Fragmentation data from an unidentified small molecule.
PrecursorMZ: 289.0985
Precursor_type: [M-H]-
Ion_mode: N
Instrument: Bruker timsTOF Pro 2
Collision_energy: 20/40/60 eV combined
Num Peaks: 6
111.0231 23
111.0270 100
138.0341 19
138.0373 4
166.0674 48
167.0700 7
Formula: C15H15FN2O3
Smiles: O=C(NCc1ccoc1)NC1CCOc2ccc(F)cc21
